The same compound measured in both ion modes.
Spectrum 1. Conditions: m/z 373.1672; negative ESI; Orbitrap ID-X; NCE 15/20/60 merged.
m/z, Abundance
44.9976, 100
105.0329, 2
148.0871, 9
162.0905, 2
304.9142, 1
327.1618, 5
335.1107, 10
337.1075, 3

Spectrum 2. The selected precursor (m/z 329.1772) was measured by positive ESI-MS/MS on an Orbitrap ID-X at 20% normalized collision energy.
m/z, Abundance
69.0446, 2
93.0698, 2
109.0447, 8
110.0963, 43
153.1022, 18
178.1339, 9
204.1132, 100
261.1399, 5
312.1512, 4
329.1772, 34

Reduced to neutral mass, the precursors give 328.1690 from 373.1672 as [M+HCOO]-, 328.1699 from 329.1772 as [M+H]+.
Formula: C18H21FN4O
Fragments: from the [M+HCOO]- precursor, 327.1618 C18H20FN4O-; 148.0871 C8H10N3-
Smiles: c1cnn(C2CC3CCC(C2)N3C(=O)NCc2ccc(F)cc2)c1
